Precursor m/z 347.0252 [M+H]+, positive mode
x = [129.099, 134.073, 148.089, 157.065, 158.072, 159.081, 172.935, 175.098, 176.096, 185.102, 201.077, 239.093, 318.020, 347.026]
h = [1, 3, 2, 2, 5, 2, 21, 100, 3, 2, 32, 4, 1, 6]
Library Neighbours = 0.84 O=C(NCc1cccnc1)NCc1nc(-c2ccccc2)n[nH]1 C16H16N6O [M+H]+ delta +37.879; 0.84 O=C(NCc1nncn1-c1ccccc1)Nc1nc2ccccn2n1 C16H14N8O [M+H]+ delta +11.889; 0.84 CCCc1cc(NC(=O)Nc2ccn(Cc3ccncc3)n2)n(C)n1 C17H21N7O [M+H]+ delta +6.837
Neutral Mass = 346.0178
Formula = C13H11BrN6O
Fragments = 201.077 C10H9N4O+; 175.098 C9H11N4+; 172.935 C4H2BrN2O+; 158.072 C9H8N3+
Smiles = Cn1cnnc1-c1cccc(NC(=O)c2[nH]ncc2Br)c1
Name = 4-bromo-N-[3-(4-methyl-4H-1,2,4-triazol-3-yl)phenyl]-1H-pyrazole-5-carboxamide
Instrument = Bruker timsTOF Pro 2
Collision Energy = 40 eV
Ccs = 174.4
